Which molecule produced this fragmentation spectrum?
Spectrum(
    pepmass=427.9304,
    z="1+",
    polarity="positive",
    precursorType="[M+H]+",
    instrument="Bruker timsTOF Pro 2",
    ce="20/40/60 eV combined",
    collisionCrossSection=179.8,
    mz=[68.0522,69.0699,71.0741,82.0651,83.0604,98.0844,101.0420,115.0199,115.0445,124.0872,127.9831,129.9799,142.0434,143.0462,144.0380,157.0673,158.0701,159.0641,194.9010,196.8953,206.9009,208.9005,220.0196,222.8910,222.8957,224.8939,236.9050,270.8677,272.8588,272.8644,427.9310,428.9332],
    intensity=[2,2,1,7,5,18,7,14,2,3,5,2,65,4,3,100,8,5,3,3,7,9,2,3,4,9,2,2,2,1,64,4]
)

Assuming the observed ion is [M+H]+, M is 427.9304 - 1.0073 = 426.9231 Da.
Allowing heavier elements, C12H12BrClFN3O2S2 fits at +1.0 ppm (RDBE 7).
Proposed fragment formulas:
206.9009 C6H2BrClF+, loss of C6H11N3O2S2
142.0434 C5H8N3S+, loss of C7H5BrClFO2S
This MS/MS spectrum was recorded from CC(C)(C)c1nnc(NS(=O)(=O)c2c(Cl)cc(F)cc2Br)s1, which has the formula C12H12BrClFN3O2S2.
